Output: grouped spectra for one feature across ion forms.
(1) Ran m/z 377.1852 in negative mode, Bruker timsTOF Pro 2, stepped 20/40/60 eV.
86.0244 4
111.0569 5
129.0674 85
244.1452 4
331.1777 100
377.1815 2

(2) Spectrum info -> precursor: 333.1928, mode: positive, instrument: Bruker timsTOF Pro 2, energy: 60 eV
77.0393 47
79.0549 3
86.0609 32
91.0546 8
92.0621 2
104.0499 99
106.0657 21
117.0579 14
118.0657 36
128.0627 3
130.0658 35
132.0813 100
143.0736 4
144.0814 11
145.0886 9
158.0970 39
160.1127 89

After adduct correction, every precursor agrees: 332.1870 from 377.1852 as [M+HCOO]-; 332.1855 from 333.1928 as [M+H]+.
{"formula": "C17H24N4O3", "fragments": "from the [M+H]+ precursor, 160.1127 C11H14N+, 158.0970 C11H12N+, 132.0813 C9H10N+, 104.0499 C7H6N+, 77.0393 C6H5+", "smiles": "NC(=O)C1CN(C(=O)NC2CCCN(c3ccccc3)C2)CCO1", "name": "N4-(1-phenylpiperidin-3-yl)morpholine-2,4-dicarboxamide"}
